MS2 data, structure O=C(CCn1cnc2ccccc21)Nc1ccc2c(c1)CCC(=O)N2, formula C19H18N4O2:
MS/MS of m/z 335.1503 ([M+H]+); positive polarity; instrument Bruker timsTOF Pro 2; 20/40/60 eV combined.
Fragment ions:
106.066,0.02 C7H8N+
119.061,0.22 C7H7N2+
133.077,0.31 C8H9N2+
161.072,0.71 C9H9N2O+
163.087,0.03 C9H11N2O+
175.087,0.18 C10H11N2O+
217.098,0.14 C12H13N2O2+
335.151,1.00 C19H19N4O2+
CCS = 189.6
